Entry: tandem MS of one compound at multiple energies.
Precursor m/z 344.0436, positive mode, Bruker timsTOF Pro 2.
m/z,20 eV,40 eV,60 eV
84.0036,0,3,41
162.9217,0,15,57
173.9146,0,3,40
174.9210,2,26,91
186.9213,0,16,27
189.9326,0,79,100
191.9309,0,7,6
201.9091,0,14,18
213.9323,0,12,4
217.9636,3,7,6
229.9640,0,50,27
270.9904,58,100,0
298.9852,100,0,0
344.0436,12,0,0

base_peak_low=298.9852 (C11H12BrN2OS+); base_peak_high=189.9326 (C5H5BrNS+)
What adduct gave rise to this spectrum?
[M+H]+
What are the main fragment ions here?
298.9852 C11H12BrN2OS+, 270.9904 C10H12BrN2S+, 229.9640 C8H9BrNS+, 213.9323 C7H5BrNS+, 189.9326 C5H5BrNS+, 186.9213 C6H4BrS+, 174.9210 C5H4BrS+, 173.9146 C5H3BrS+
Predicted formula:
C13H18BrN3OS
SMILES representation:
CCC(CC#N)NC(=O)C(c1cc(Br)cs1)N(C)C
Any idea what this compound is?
2-(4-bromothiophen-2-yl)-N-(1-cyanobutan-2-yl)-2-(dimethylamino)acetamide
